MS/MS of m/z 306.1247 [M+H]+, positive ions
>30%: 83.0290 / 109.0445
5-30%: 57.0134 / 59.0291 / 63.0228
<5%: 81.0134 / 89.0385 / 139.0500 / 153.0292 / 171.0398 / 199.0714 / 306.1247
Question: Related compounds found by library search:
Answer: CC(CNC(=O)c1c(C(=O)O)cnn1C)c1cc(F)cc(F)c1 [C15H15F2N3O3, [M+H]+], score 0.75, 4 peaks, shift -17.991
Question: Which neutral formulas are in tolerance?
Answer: C15H16FN3O3 (-0.5 ppm), C17H20ClNO2 (-2.7 ppm), C8H22ClFN5O2P (-3.1 ppm), C18H15N3O2 (+3.3 ppm), C10H16F5N3O2 (+3.8 ppm); 20 CHNOPSFCl formulas within 5 ppm
Question: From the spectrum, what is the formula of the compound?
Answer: C15H16FN3O3
Question: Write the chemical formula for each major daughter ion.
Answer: 109.0445 C7H6F+, 89.0385 C7H5+
Question: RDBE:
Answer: 9
Question: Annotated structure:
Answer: CCOC(=O)c1cc(C(=O)NCc2cccc(F)c2)nn1C
Question: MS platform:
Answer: Orbitrap ID-X, MSn scans merged into one pseudo-MS2
Question: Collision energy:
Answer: NCE 15/20/40/60 merged
